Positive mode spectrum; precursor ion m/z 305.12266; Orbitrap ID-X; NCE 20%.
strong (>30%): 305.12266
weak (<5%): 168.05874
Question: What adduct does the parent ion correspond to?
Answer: [M+H]+
Question: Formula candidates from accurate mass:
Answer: C15H17FN4S (-1.4 ppm), C10H20F3N2O3P (-3.2 ppm), C12H23F3OS2 (+3.8 ppm); 19 CHNOPSFCl formulas within 5 ppm
Question: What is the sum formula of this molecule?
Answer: C15H17FN4S
Question: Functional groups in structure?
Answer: aniline nitrogen; thioether; benzene ring; piperazine; pyrimidine; aryl fluoride
Question: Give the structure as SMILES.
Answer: CSc1nccc(N2CCN(c3ccccc3F)CC2)n1
